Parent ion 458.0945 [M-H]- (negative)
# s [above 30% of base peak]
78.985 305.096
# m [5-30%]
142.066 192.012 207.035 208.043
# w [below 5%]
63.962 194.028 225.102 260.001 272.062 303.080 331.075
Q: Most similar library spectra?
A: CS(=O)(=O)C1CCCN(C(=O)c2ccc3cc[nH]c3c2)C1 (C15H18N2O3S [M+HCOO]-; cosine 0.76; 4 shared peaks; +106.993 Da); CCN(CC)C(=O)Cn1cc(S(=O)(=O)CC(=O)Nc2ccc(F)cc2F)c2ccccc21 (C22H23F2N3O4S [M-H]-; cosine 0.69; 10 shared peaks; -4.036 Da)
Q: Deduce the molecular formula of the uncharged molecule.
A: C22H22ClN3O4S
Q: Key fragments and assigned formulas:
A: 305.096 C15H17N2O3S-, 192.012 C9H6NO2S-, 78.985 CH3O2S-
Q: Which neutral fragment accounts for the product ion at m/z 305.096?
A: C7H4ClNO
Q: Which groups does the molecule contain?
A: amide, sulfone, benzene ring, indole, pyrrolidine, aryl chloride
Q: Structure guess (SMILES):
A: O=C(CS(=O)(=O)c1cn(CC(=O)N2CCCC2)c2ccccc12)Nc1cccc(Cl)c1
Q: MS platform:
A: Orbitrap ID-X
Q: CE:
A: NCE 30
